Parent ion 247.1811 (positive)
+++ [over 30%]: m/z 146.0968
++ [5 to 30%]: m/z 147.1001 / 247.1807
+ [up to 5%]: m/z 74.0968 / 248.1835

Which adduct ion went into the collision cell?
[M+H]+
Formula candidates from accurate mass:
C15H22N2O (+2.5 ppm), C14H27ClO (-5.0 ppm), C8H19FN8 (+8.7 ppm); 5 CHNOPSFCl formulas within 10 ppm
Neutral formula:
C15H22N2O
Can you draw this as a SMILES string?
CCC(C)NC(=O)C1CC(C)Nc2ccccc21
MS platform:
Bruker timsTOF Pro 2
Which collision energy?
20 eV
Collision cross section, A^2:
159.3
